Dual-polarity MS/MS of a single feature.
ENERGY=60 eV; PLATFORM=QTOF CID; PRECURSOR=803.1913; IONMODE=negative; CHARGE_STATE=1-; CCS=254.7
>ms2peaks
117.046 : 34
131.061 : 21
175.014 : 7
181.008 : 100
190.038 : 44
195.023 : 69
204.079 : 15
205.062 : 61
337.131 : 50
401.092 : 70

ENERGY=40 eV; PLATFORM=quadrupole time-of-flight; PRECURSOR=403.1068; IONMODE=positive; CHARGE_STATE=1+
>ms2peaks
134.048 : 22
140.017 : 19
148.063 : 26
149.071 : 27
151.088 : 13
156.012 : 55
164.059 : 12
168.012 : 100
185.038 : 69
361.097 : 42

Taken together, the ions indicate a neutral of 402.0993 from 803.1913 as [2M-H]-; 402.0995 from 403.1068 as [M+H]+.
{"formula": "C18H18N4O5S", "fragments": "from the [2M-H]- precursor, 401.092 C18H17N4O5S-; 337.131 C18H17N4O3-; 205.062 C10H9N2O3-; 181.008 C7H5N2O2S-; 117.046 C7H5N2-", "smiles": "N1=CN(CC(=O)Nc2cc(NC(C)=O)ccc2OC)S(=O)(=O)c2ccccc21"}
